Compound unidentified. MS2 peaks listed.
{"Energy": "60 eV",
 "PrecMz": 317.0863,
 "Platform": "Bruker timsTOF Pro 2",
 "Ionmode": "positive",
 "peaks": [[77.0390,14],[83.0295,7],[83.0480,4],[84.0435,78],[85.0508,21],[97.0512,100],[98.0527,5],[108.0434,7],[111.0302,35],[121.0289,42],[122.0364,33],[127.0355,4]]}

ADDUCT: [M+H]+
FORMULA: C12H11F3N4O3
SMILES: O=C(COc1ccccc1OCC(F)(F)F)Nc1nnc[nH]1
